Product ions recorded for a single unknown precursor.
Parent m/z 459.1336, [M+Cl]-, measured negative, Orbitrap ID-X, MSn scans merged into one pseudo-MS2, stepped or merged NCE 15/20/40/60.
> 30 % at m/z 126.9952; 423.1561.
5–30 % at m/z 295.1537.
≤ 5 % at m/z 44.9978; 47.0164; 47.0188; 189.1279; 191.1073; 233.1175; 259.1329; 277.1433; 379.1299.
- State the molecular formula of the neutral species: C22H29ClO6
- Compound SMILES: O=C(O)CCCC=CCC1C(O)CC(O)C1C=CC(O)COc1cccc(Cl)c1
- Give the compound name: cloprostenol
